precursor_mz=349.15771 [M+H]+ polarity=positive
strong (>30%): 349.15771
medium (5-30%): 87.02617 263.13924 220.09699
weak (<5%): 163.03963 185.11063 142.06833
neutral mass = 348.1508
formula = C18H24N2O3S
rdbe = 8
smiles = COC(=O)c1ccc(C(=O)N2CCCN(C3CCSC3)CC2)cc1
name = methyl 4-[4-(thiolan-3-yl)-1,4-diazepane-1-carbonyl]benzoate
instrument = Orbitrap ID-X
collision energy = 20% (normalized)
